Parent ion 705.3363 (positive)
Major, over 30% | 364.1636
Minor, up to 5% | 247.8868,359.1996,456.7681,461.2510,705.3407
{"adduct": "[2M+Na]+", "neutral_mass": "341.1739", "formula": "C19H23N3O3", "fragments": "364.1636 C19H23N3NaO3+", "instrument": "Bruker timsTOF Pro 2", "collision_energy": "20 eV", "ccs": "256.2"}
